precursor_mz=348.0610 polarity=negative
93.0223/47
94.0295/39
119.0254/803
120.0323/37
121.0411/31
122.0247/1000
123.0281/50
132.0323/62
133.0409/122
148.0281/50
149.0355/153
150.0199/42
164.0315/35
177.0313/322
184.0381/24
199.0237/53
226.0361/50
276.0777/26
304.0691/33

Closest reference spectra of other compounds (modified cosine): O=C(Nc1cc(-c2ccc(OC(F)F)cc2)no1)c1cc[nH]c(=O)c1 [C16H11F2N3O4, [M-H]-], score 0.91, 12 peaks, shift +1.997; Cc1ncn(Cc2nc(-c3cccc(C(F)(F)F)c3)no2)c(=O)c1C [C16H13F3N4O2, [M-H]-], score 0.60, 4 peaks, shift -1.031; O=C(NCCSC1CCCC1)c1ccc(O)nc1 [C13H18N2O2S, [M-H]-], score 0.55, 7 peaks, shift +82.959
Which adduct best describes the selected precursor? [M-H]-
Composition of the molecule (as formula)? C16H10F3N3O3
Q: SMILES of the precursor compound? O=C(Nc1cc(-c2ccc(C(F)(F)F)cc2)no1)c1cc[nH]c(=O)c1
Instrument: Bruker timsTOF Pro 2
Which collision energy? 40 eV
Collision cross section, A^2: 178.4
